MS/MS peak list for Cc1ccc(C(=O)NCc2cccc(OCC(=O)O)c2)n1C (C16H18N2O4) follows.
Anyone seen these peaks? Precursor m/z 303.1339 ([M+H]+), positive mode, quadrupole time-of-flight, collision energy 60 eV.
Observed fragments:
{77.039, 0.45} C6H5+;
{79.055, 0.14} C6H7+;
{80.050, 0.14} C5H6N+;
{81.058, 0.17} C5H7N+;
{94.065, 0.10} C6H8N+;
{96.081, 0.19} C6H10N+;
{107.049, 1.00} C7H7O+;
{122.061, 0.33} C7H8NO+
